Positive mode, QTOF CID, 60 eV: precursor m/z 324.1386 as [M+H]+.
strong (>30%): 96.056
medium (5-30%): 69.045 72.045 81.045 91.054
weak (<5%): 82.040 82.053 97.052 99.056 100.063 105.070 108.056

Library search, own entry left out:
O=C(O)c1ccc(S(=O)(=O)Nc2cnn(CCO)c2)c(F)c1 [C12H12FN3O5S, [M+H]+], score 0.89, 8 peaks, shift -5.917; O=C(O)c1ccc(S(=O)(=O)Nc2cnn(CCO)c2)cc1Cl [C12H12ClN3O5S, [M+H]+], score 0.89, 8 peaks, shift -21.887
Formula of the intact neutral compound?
C15H21N3O3S
Formula, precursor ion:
C15H22N3O3S+
Assign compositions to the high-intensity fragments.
96.056 C4H6N3+; 81.045 C4H5N2+; 69.045 C3H5N2+
Proposed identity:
2-tert-butyl-N-[1-(2-hydroxyethyl)-1H-pyrazol-4-yl]benzene-1-sulfonamide
Deduced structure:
CC(C)(C)c1ccccc1S(=O)(=O)Nc1cnn(CCO)c1
